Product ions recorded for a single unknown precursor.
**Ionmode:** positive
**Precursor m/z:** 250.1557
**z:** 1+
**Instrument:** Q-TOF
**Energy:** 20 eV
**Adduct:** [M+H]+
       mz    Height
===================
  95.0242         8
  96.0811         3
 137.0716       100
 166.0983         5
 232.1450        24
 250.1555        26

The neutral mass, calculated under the [M+H]+ assumption, is 250.1557 - 1.0073 = 249.1484 Da.
Within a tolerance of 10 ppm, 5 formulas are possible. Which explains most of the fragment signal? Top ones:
C10H20FN3O3 -1.8 ppm, 19%
C13H19N3O2 +2.8 ppm, 100%
C11H24NO3P -3.8 ppm, 100%
C12H24ClNO2 -4.5 ppm, 98%
C8H20ClN7 +6.2 ppm, 83%
Candidate C13H19N3O2 preferred (+2.8 ppm, RDBE 6); candidates such as C11H24NO3P achieve the same coverage only with more heteroatom kinds.
Peak-by-peak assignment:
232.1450 C13H18N3O+, loss of water (H2O)
166.0983 C8H12N3O+, loss of C5H8O
137.0716 C7H9N2O+, loss of C6H11NO
95.0242 C4H3N2O+, loss of C9H17NO
Which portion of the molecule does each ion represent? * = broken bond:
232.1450 *C1CN(C(=O)c2ccn(C(C)C)n2)CC12CC2
137.0716 *C(=O)c1ccn(C(C)C)n1
95.0242 *C(=O)c1ccn(*)n1
So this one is 5-[1-(propan-2-yl)-1H-pyrazole-3-carbonyl]-5-azaspiro[2.4]heptan-7-ol, C13H19N3O2, with SMILES CC(C)n1ccc(C(=O)N2CC(O)C3(CC3)C2)n1.
